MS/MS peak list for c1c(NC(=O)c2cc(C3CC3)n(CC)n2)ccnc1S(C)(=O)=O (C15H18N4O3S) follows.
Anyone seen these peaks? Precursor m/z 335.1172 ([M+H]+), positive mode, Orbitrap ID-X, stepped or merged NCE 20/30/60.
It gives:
53.0020:4 53.0384:3 77.0382:4 80.0491:4 95.0487:17 105.0443:3 135.0549:34 153.0655:22 163.0866:56 174.0221:4 181.0972:100 335.1176:18
